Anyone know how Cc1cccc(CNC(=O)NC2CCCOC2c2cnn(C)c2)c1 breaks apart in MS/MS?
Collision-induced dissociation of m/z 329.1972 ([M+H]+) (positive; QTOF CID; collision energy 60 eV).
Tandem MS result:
95.0611 ... 1000 [C5H7N2+];
105.0707 ... 255 [C8H9+];
109.0769 ... 200 [C6H9N2+];
137.0718 ... 133 [C7H9N2O+];
77.0389 ... 106 [C6H5+];
79.0546 ... 86 [C6H7+];
82.0656 ... 78 [C5H8N+];
165.1030 ... 65 [C9H13N2O+]
Collision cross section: 182.8
